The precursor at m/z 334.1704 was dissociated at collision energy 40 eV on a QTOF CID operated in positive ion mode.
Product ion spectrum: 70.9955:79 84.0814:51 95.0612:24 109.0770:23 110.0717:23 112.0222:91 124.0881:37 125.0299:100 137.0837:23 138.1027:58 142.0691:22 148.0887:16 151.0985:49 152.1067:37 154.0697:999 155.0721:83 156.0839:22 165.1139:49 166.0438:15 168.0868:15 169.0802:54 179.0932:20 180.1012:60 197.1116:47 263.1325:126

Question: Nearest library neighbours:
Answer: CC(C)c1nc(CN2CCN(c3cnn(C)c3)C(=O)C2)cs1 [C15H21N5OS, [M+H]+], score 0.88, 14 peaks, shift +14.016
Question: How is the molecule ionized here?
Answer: [M+H]+
Question: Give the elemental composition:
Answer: C16H23N5OS
Question: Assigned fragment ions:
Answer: 154.0697 C8H12NS+; 125.0299 C6H7NS+; 112.0222 C5H6NS+
Question: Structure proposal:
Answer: CCCCc1nc(CN2CCN(c3cnn(C)c3)C(=O)C2)cs1
Question: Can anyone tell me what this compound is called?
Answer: 4-[(2-butyl-1,3-thiazol-4-yl)methyl]-1-(1-methyl-1H-pyrazol-4-yl)piperazin-2-one
